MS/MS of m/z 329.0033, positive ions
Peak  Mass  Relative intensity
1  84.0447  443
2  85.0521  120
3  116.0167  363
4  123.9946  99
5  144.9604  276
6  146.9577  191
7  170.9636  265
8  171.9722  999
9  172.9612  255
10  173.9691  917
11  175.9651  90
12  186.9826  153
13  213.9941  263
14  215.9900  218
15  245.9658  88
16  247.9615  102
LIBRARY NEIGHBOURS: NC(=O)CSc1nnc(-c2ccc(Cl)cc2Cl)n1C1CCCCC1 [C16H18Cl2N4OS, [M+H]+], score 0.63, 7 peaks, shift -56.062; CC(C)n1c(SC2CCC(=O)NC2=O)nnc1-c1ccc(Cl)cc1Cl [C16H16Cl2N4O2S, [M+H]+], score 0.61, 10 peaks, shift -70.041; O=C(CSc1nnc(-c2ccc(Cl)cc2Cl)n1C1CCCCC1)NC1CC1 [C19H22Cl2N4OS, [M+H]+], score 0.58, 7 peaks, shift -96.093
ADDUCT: [M+H]+
CANDIDATE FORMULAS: C11H8ClF3O6 (-0.4 ppm), C12H10Cl2N4OS (+2.4 ppm), C9H8Cl2F2N4O3 (+5.7 ppm), C9H14Cl2N4OS2 (-7.9 ppm); 109 CHNOPSFCl formulas within 10 ppm
FORMULA: C12H10Cl2N4OS
GROUPS: lactam; thioether; benzene ring; aryl chloride
SMILES: O=C1NCCC1Sc1n[nH]c(-c2cc(Cl)cc(Cl)c2)n1
INSTRUMENT: Bruker timsTOF Pro 2
COLLISION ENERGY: 60 eV
CCS: 172.4
